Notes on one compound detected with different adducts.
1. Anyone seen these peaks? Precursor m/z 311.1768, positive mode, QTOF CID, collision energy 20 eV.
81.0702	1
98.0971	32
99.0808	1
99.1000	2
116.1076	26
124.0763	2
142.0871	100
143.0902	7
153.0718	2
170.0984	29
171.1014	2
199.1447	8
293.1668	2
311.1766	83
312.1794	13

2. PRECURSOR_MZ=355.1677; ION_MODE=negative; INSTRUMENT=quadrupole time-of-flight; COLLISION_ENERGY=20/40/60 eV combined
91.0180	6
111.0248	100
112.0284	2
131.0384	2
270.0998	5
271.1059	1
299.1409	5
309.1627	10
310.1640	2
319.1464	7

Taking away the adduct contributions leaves 310.1695 from 311.1768 as [M+H]+; 310.1695 from 355.1677 as [M+HCOO]-.
Write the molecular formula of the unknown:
C16H23FN2O3
For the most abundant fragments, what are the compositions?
from the [M+H]+ precursor, 199.1447 C10H19N2O2+; 170.0984 C9H13FNO+; 142.0871 C7H12NO2+; 116.1076 C6H14NO+; 98.0971 C6H12N+
Write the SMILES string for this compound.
CC(COc1ccc(F)cc1)NC(=O)N1CCC(C)C(O)C1
